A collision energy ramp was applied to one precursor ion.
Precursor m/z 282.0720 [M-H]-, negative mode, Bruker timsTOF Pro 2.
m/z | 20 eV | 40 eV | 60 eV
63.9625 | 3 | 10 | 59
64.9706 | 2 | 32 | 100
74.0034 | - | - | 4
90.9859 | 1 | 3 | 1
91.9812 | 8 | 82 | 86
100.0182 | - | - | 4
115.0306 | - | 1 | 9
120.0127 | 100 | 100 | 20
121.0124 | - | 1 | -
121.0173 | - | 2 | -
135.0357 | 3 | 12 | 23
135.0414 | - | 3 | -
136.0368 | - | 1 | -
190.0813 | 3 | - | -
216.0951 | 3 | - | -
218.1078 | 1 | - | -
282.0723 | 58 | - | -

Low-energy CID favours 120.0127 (C3H6NO2S-), whereas high-energy CID favours 64.9706 (HO2S-).
Fragments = 135.0357 C7H4FN2-; 120.0127 C3H6NO2S-; 91.9812 CH2NO2S-; 64.9706 HO2S-; 63.9625 O2S-
Formula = C12H14FN3O2S
Smiles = N#Cc1ccc(NCCN2CCCS2(=O)=O)c(F)c1
